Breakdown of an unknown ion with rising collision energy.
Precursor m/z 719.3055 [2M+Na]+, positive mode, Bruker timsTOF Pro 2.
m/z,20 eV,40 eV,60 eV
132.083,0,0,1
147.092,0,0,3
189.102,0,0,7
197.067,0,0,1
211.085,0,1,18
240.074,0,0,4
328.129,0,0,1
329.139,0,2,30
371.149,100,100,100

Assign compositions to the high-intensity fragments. 371.149 C20H20N4NaO2+; 329.139 C20H17N4O+; 211.085 C11H12N2NaO+. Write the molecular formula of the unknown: C20H20N4O2. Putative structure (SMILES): CC(=O)N1CCc2cccc(NCc3nc(-c4cccc(C)c4)no3)c21.
